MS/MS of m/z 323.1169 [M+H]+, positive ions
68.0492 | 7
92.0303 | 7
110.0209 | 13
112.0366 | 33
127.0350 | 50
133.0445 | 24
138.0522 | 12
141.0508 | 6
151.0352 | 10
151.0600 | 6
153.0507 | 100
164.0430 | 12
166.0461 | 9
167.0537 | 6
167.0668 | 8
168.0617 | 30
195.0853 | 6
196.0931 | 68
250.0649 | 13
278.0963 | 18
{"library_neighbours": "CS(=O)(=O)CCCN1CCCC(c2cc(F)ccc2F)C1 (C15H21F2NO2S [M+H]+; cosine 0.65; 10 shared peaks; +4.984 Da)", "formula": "C14H15F5N2O", "fragments": "278.0963 C13H13F5N+, 250.0649 C11H9F5N+, 196.0931 C11H12F2N+, 168.0617 C9H8F2N+, 153.0507 C9H7F2+, 133.0445 C9H6F+, 127.0350 C7H5F2+, 112.0366 C3H5F3N+", "groups": "lactam, primary amine, benzene ring, trifluoromethyl, aryl fluoride", "smiles": "Fc1c(F)cccc1C1CCC(N)C(=O)N(CC(F)(F)F)C1", "instrument": "Orbitrap ID-X", "collision_energy": "60% (normalized)"}
